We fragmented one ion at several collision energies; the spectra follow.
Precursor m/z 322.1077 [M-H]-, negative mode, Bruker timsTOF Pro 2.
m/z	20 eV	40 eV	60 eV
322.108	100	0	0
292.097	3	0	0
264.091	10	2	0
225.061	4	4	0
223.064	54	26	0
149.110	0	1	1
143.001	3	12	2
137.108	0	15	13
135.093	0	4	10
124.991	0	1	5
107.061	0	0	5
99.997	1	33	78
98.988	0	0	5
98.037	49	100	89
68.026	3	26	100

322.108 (C14H17ClN5O2-) dominates at low energy and 68.026 (C2H2N3-) at high energy.
Formula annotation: C14H18ClN5O2. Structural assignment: O=C(NC1CCCCC1n1cc(CO)nn1)c1cc(Cl)c[nH]1.
